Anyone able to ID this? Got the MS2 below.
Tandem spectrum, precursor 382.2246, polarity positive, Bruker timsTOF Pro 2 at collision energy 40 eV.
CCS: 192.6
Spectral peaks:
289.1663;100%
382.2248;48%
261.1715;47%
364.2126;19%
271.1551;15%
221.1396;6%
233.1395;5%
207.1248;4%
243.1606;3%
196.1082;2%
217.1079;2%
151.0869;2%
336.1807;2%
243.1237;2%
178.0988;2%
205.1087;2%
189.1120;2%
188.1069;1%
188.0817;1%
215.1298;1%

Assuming [M+H]+, subtracting the adduct gives 382.2246 - 1.0073 = 381.2173 Da for the neutral.
36 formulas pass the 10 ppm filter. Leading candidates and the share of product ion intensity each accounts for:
C19H32N3O3P -2.1 ppm, 100%
C21H27N5O2 +2.2 ppm, 100%
C20H32ClN3O2 -2.6 ppm, 99%
C20H31NO6 +5.7 ppm, 99%
Tie-break: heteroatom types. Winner C21H27N5O2 (+2.2 ppm, RDBE 11); runner-up C19H32N3O3P needs more element kinds.
Peak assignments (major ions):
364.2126 C21H26N5O+, loss of water (H2O)
289.1663 C15H21N4O2+, loss of C6H7N
271.1551 C15H19N4O+, loss of C6H9NO
261.1715 C14H21N4O+, loss of C7H7NO
233.1395 C12H17N4O+, loss of C9H11NO
221.1396 C11H17N4O+, loss of C10H11NO
207.1248 C10H15N4O+, loss of C11H13NO
Pieces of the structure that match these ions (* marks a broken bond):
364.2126 *CC1CCCN1c1cc(N2CCCC(C(=O)Nc3ccccc3)C2)ncn1
289.1663 *C(=O)C1CCCN(c2cc(N3CCCC3CO)ncn2)C1
271.1551 *CC1CCCN1c1cc(N2CCCC(C(*)=O)C2)ncn1
261.1715 *C1CCCN(c2cc(N3CCCC3CO)ncn2)C1
What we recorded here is 1-{6-[2-(hydroxymethyl)pyrrolidin-1-yl]pyrimidin-4-yl}-N-phenylpiperidine-3-carboxamide, with formula C21H27N5O2 and SMILES O=C(Nc1ccccc1)C1CCCN(c2cc(N3CCCC3CO)ncn2)C1.
